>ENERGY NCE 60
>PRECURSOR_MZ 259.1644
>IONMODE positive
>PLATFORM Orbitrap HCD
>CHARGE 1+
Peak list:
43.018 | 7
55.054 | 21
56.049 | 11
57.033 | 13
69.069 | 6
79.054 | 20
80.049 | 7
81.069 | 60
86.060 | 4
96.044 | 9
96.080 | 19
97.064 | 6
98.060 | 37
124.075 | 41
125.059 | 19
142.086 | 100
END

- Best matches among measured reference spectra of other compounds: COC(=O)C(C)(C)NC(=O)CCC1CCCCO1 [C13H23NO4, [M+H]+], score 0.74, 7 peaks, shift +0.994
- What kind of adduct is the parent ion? [M+H]+
- State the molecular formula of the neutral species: C12H22N2O4
- What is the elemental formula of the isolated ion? C12H23N2O4+
- Total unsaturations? 3
- Inferred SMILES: C(C)(C)(C)OC(=O)NC(CO)CC1CCNC1=O
